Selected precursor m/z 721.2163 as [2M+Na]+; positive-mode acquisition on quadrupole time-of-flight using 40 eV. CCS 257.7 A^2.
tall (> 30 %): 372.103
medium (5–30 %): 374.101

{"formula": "C13H23N3O4S2"}
